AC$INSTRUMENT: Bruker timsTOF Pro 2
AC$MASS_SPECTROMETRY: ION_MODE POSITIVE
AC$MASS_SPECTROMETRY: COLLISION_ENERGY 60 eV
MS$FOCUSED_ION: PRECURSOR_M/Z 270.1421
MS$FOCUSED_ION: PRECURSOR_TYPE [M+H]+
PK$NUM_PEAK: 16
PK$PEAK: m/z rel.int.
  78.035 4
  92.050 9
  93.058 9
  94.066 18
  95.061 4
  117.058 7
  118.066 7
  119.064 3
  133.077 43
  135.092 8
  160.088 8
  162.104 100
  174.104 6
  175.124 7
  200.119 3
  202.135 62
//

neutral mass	269.1340
precursor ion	C13H18F2N3O+
fragments	200.119 C12H14N3+, 135.092 C8H11N2+, 118.066 C5H9FNO+, 117.058 C5H8FNO+
formula	C13H17F2N3O
rdbe	6
groups	aniline nitrogen; pyrrolidine; pyrimidine
name	2-cyclopropyl-4-[(3S)-3-(difluoromethoxy)pyrrolidin-1-yl]-6-methylpyrimidine
smiles	Cc1cc(N2CCC(OC(F)F)C2)nc(C2CC2)n1
